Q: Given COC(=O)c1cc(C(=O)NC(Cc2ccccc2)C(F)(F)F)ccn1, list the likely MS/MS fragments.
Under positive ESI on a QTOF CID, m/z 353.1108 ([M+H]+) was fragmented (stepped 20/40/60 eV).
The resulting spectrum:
s (30-100%): 168.0812, 353.1120, 167.0732, 293.0903, 196.0765, 141.0703
m (5-30%): 265.0953, 166.0655
